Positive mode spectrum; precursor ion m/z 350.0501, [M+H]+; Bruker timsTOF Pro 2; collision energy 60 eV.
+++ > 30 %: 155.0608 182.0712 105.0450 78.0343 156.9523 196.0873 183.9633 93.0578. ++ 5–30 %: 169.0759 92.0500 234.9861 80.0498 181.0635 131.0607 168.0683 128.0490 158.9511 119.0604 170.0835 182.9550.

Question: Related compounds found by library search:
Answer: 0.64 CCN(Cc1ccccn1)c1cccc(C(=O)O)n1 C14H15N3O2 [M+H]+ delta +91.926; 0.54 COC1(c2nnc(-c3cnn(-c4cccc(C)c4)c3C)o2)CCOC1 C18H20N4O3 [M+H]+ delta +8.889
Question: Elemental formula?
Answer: C15H16BrN3O2
Question: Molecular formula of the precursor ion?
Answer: C15H17BrN3O2+
Question: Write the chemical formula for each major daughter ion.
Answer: 196.0873 C12H10N3+; 183.9633 C6H5BrN2+; 156.9523 C5H4BrN+; 105.0450 C6H5N2+; 93.0578 C6H7N+; 92.0500 C6H6N+; 80.0498 C5H6N+; 78.0343 C5H4N+
Question: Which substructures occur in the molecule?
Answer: ester, pyridine, aryl bromide
Question: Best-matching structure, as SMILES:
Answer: CCOC(=O)c1nc(N(C)Cc2ccncc2)ccc1Br
